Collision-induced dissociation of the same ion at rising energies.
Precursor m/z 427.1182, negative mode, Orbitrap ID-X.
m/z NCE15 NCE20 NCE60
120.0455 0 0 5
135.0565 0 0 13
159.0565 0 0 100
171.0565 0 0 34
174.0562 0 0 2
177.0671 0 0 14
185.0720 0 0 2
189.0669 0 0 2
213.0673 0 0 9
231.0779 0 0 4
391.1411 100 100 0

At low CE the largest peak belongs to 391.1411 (C21H19N4O4-); by high CE, 159.0565 (C9H7N2O-) is largest.
Fragmented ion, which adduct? [M+Cl]-
Which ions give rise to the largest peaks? 391.1411 C21H19N4O4-, 177.0671 C9H9N2O2-, 171.0565 C10H7N2O-, 159.0565 C9H7N2O-, 135.0565 C7H7N2O-
Assigned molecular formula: C21H20N4O4
Canonical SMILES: C1(=O)COc2cc(NC(=O)CCCc3nc(=O)c4ccccc4[nH]3)ccc2N1C
